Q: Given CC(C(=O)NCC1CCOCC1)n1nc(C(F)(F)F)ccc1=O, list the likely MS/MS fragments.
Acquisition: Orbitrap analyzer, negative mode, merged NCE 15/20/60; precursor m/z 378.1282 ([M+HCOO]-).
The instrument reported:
44.9976	1000;
93.0339	522;
310.0303	393;
191.0429	299;
149.0084	272;
332.1224	134;
334.1384	40
